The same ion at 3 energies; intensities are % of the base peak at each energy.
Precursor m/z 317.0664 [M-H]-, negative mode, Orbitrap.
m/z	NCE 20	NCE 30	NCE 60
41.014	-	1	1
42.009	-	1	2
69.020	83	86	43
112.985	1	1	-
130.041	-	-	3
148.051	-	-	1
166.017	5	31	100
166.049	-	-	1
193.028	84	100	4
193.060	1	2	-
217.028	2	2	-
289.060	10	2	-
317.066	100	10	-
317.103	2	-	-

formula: C12H11ClN8O
smiles: O=C(CCn1cnnn1)Nc1cc(Cl)ccc1-n1cncn1
